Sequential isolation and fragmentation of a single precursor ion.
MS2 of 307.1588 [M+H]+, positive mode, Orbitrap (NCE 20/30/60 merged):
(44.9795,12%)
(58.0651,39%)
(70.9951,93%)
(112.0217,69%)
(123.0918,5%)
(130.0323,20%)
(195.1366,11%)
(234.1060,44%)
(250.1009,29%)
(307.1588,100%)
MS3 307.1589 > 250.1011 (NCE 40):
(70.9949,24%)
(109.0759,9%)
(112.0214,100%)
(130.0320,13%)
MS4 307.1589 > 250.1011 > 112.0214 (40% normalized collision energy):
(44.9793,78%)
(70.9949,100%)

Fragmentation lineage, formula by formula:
C15H23N4OS+ -(C3H7N)-> C12H16N3OS+ -(C7H10N2O)-> C5H6NS+
formula	C15H22N4OS
smiles	Cc1nc(Cn2nc(C)c(C3COCCN3C)c2C)cs1
